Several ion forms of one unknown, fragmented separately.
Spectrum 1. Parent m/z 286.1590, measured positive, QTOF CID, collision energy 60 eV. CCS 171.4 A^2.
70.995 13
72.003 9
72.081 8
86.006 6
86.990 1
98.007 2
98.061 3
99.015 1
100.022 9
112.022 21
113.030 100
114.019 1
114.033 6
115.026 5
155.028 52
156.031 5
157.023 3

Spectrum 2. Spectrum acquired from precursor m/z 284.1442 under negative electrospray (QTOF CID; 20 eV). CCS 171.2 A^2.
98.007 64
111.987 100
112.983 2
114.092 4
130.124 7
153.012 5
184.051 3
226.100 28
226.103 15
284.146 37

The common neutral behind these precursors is 285.1517 from 286.1590 as [M+H]+; 285.1515 from 284.1442 as [M-H]-.
Q: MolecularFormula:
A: C13H23N3O2S
Q: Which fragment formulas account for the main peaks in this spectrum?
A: from the [M+H]+ precursor, 155.028 C6H7N2OS+, 113.030 C5H7NS+, 112.022 C5H6NS+, 100.022 C4H6NS+, 72.081 C4H10N+
Q: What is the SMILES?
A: CC(C)N(CC(C)(C)O)C(=O)NCc1cnc(C)s1
